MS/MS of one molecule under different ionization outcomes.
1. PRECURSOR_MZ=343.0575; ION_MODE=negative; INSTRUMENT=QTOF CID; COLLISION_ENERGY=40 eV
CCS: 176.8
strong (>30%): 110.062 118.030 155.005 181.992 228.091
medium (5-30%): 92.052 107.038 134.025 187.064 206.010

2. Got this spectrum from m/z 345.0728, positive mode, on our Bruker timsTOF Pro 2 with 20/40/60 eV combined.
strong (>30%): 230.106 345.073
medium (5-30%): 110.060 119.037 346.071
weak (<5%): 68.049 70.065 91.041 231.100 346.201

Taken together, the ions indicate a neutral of 344.0648 from 343.0575 as [M-H]-, 344.0655 from 345.0728 as [M+H]+.
MolecularFormula: C14H14F2N2O4S. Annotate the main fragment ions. from the [M-H]- precursor, 206.010 C7H6F2NO2S-; 181.992 C7H4NO3S-; 134.025 C7H4NO2-; 118.030 C7H4NO-; 107.038 C6H5NO-. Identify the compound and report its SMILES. n1oc(C)c(CC(=O)Nc2ccc(S(=O)(=O)C(F)F)cc2)c1C.
